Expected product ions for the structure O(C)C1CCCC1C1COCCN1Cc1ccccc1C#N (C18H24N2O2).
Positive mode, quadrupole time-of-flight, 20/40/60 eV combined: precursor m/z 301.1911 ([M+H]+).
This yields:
• 85.0528   7 <C4H7NO+>
• 89.0391   12 <C7H5+>
• 116.0499   83 <C8H6N+>
• 118.0649   3 <C8H8N+>
• 145.0772   2 <C9H9N2+>
• 159.0920   11 <C10H11N2+>
• 173.0715   5 <C10H9N2O+>
• 173.1079   2 <C11H13N2+>
• 201.1027   100 <C12H13N2O+>
• 269.1650   9 <C17H21N2O+>
• 301.1912   20 <C18H25N2O2+>
